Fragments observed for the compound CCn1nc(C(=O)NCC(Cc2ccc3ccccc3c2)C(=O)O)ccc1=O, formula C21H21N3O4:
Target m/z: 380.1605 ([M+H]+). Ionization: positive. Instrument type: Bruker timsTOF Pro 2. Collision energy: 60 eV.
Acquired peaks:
#            m/z          Abund [%]
======================================
1            80.0143      2
2            95.0135      16
3            95.0245      9
4            97.0403      2
5            115.0550     10
6            123.0194     30
7            128.0633     3
8            141.0706     59
9            151.0523     24
10           152.0626     100
11           165.0706     73
12           167.0861     96
13           195.0812     23
CCS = 180.3
